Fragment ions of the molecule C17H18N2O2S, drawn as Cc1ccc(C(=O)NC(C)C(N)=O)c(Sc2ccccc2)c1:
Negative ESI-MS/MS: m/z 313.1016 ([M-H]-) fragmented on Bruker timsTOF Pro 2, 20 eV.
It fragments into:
SMALL (0-5%) at m/z 163.0917, 167.0154, 176.0532, 197.0421, 219.0573, 268.0804.
MEDIUM (5-30%) at m/z 109.0122, 163.0865, 270.0970, 295.0904.
LARGE (30-100%) at m/z 113.0362, 148.0225, 164.0719, 166.0335, 313.1019.
CCS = 179.2
